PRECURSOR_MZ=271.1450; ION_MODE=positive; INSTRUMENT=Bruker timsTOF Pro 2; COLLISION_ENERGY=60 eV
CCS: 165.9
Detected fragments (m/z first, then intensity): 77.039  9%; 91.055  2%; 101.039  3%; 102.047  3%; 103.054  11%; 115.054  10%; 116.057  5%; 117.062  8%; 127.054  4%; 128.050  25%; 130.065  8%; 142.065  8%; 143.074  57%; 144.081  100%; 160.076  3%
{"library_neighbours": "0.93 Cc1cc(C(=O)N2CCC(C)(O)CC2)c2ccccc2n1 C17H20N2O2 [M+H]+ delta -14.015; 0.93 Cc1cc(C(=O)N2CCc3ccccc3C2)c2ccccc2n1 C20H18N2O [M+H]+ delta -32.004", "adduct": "[M+H]+", "candidate_formulas": "C11H21F3N2S (-0.1 ppm), C16H18N2O2 (+3.3 ppm), C11H24FO4P (-7.0 ppm), C12H24ClFO3 (-7.7 ppm), C11H18F4N2O (+8.1 ppm); 19 CHNOPSFCl formulas within 10 ppm", "formula": "C16H18N2O2", "precursor_ion": "C16H19N2O2+", "fragments": "144.081 C10H10N+, 143.074 C10H9N+, 128.050 C9H6N+", "diagnostic_ions": "77.039 = phenyl", "smiles": "c1ccc2c(C(=O)N3CCC(O)CC3)cc(C)nc2c1"}
